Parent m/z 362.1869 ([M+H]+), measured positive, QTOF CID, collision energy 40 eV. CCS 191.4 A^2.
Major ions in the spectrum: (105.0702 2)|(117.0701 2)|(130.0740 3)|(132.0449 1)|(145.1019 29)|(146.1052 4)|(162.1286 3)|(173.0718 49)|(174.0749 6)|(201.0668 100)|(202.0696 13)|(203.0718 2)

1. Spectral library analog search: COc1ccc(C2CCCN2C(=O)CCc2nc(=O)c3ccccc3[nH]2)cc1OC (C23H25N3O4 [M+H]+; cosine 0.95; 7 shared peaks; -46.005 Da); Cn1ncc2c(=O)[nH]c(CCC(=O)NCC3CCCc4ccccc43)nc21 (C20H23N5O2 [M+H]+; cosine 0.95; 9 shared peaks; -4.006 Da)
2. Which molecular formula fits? C22H23N3O2
3. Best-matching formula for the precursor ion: C22H24N3O2+
4. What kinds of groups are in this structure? amide, benzene ring, pyrrolidine, pyrimidine
5. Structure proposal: Cc1ccc(C2CCCN2C(=O)CCc2nc3ccccc3c(=O)[nH]2)cc1
